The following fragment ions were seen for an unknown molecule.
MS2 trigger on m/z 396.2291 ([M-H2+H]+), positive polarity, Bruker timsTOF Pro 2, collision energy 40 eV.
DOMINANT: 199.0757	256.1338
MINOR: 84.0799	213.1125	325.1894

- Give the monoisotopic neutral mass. 397.2365
- Fragment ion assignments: 325.1894 C20H25N2O2+, 256.1338 C16H18NO2+, 199.0757 C13H11O2+, 84.0799 C5H10N+
- From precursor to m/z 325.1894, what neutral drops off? C3H5NO
- Proposed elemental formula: C23H31N3O3
- Structure, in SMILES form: Cc1oc(-c2ccccc2)c(C(=O)NCCCN2CCCC2C(=O)N(C)C)c1C
